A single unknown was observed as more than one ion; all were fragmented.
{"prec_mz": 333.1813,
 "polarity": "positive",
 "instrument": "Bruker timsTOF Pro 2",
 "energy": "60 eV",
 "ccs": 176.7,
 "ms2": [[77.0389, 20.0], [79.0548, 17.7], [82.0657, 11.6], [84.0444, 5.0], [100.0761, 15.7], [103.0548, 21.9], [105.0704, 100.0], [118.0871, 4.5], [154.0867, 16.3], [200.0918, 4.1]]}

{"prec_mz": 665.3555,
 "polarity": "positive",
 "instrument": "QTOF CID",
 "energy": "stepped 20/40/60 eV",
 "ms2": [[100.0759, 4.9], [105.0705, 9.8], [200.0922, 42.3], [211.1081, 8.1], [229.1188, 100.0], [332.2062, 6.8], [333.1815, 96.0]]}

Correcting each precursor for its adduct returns 332.1740 from 333.1813 as [M+H]+, 332.1741 from 665.3555 as [2M+H]+.
Neutral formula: C18H24N2O4. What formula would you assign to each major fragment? from the [M+H]+ precursor, 154.0867 C8H12NO2+, 105.0704 C8H9+, 103.0548 C8H7+, 79.0548 C6H7+, 77.0389 C6H5+. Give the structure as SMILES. CC(c1ccccc1)N1CC(C(=O)N2CC(O)CC2CO)CC1=O.
